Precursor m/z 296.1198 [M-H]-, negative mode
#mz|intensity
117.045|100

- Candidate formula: C17H16FN3O
- The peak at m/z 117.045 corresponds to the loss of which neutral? C10H10FNO
- Inferred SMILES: CC(Cn1ncc2ccccc21)C(=O)Nc1ccc(F)cc1
- MS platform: Orbitrap ID-X
- Collision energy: NCE 30%
